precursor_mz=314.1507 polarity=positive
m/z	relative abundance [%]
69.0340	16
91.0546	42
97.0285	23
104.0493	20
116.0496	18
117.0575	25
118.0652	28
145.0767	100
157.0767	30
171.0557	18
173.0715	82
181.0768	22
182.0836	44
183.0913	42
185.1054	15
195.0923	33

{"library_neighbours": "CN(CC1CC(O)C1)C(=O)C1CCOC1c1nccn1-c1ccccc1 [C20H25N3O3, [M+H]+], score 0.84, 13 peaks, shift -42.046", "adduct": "[M+H]+", "neutral_mass": "313.1426", "candidate_formulas": "C9H21ClFN7O2 (+1.6 ppm), C17H19N3O3 (+2.5 ppm), C14H23ClF3NO (+4.5 ppm); 34 CHNOPSFCl formulas within 10 ppm", "formula": "C17H19N3O3", "fragments": "195.0923 C13H11N2+, 183.0913 C12H11N2+, 173.0715 C10H9N2O+, 157.0767 C10H9N2+, 145.0767 C9H9N2+, 118.0652 C8H8N+, 117.0575 C8H7N+, 97.0285 C5H5O2+", "groups": "amide, alcohol, benzene ring, imidazole", "smiles": "O=C(C1CCOC1c1nccn1-c1ccccc1)N1CC(O)C1", "name": "1-[(2R,3R)-2-(1-phenyl-1H-imidazol-2-yl)oxolane-3-carbonyl]azetidin-3-ol", "instrument": "Bruker timsTOF Pro 2", "collision_energy": "60 eV", "ccs": "171.1"}
